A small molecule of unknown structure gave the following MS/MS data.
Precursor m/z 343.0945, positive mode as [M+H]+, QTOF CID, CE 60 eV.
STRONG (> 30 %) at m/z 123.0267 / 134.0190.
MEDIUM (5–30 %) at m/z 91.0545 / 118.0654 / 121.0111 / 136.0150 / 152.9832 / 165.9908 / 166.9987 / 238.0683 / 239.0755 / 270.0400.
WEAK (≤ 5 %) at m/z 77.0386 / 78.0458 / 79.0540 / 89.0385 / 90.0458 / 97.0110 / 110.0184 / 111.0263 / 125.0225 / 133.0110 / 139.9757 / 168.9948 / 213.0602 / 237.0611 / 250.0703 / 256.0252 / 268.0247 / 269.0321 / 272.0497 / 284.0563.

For [M+H]+ the neutral molecule weighs 343.0945 - 1.0073 = 342.0872.
Entry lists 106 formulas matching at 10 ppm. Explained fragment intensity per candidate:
C15H19FN2O2S2 +0.1 ppm, 85%
C13H21F2O4PS +1.8 ppm, 86%
C12H17F3N2O4S +3.2 ppm, 91%
C18H18N2OS2 +3.4 ppm, 96%
C14H18N2O6S -3.9 ppm, 89%
Fragments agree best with C18H18N2OS2, which has 11 rings plus double bonds and a +3.4 ppm error.
Assign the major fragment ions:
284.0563 C16H14NS2+, loss of C2H5NO
270.0400 C15H12NS2+, loss of C3H7NO
91.0545 C7H7+, loss of C11H12N2OS2
79.0540 C6H7+, loss of C12H12N2OS2
77.0386 C6H5+, loss of C12H14N2OS2; phenyl
Proposed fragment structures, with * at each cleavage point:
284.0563 *CCc1ccc(-c2csc(-c3ccc(C)cc3)n2)s1
270.0400 *Cc1ccc(-c2csc(-c3ccc(C)cc3)n2)s1
91.0545 *c1ccc(C)cc1
79.0540 *c1ccc(*)cc1
The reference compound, CC(=O)NCCc1ccc(-c2csc(-c3ccc(C)cc3)n2)s1, has the formula C18H18N2OS2.
